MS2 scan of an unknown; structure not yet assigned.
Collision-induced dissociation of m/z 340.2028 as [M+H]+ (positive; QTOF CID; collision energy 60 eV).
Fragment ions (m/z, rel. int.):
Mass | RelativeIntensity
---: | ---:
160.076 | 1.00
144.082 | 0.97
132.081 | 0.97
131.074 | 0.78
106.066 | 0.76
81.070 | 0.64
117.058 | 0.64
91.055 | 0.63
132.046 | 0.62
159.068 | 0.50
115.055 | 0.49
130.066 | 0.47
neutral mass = 339.1947
precursor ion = C20H26N3O2+
fragments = 144.082 C10H10N+, 132.046 C8H6NO+, 117.058 C8H7N+, 106.066 C7H8N+, 91.055 C7H7+, 81.070 C6H9+
diagnostic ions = 91.055 = benzyl/tropylium
formula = C20H25N3O2
rdbe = 10
groups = amide, benzene ring, pyrimidine
smiles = CC(C)CC1(C(=O)Nc2cccc(Cn3cccnc3=O)c2)CCC1
